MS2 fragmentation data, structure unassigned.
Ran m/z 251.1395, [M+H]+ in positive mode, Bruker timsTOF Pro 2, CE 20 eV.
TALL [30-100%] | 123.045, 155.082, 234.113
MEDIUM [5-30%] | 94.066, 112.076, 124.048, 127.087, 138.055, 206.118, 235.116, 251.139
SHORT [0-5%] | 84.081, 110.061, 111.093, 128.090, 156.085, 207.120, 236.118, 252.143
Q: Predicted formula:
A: C13H18N2O3
Q: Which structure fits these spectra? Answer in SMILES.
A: CCc1ccc(C(=O)N2CCCC(C(N)=O)C2)o1
Q: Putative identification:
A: 1-(5-ethylfuran-2-carbonyl)piperidine-3-carboxamide
